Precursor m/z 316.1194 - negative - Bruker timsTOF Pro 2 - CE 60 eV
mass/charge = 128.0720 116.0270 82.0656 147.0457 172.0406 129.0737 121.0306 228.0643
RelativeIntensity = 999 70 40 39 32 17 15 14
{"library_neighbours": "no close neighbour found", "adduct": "[M-H]-", "neutral_mass": "317.1263", "formula": "C17H19NO5", "smiles": "COc1ccc2c(CC(=O)N3CCCCC3C(=O)O)coc2c1"}
